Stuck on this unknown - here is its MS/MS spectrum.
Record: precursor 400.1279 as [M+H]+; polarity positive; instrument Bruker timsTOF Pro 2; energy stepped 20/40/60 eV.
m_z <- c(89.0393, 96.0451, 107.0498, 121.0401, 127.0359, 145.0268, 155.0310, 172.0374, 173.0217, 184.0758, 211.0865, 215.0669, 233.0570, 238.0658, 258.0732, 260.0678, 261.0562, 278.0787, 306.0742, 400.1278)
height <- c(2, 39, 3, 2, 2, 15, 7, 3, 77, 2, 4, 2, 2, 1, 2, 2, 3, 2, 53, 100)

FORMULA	C21H16F3N3O2
SMILES	O=C(NCc1cccc(C(=O)Nc2ccncc2)c1)c1cccc(C(F)(F)F)c1
NAME	N-({3-[(pyridin-4-yl)carbamoyl]phenyl}methyl)-3-(trifluoromethyl)benzamide
